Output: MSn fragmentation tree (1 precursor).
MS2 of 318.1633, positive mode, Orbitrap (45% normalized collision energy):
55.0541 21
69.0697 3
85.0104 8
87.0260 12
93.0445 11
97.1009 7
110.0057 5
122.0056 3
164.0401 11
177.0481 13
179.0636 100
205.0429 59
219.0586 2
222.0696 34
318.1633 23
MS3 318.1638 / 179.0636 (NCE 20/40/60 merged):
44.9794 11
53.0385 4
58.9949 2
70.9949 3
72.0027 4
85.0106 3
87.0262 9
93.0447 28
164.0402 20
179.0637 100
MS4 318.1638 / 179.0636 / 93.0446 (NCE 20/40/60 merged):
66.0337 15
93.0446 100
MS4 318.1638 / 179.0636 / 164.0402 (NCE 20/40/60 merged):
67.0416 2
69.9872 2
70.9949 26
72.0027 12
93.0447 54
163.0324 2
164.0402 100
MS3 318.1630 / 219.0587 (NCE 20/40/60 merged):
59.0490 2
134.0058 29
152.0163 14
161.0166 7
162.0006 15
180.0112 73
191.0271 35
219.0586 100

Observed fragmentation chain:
C17H24N3OS+, minus C8H13NO gives C9H11N2S+, minus CH3 gives C8H8N2S+
C17H24N3OS+, minus C6H13N gives C11H11N2OS+
1. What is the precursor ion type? [M+H]+
2. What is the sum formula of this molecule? C17H23N3OS
3. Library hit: 4-ETHYL-N-(4-METHYLCYCLOHEXYL)-2-(1H-PYRROL-1-YL)-1,3-THIAZOLE-5-CARBOXAMIDE
4. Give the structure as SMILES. CCc1nc(-n2cccc2)sc1C(=O)NC1CCC(C)CC1
